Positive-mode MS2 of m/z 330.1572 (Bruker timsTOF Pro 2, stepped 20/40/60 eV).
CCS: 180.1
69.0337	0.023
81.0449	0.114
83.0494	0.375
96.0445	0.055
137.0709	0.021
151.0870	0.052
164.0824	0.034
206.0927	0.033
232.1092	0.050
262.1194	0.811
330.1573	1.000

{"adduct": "[M+H]+", "neutral_mass": "329.1488", "formula": "C16H19N5O3", "smiles": "CCc1onc(C)c1-c1nnc(C2OCCC2Cn2cccn2)o1"}
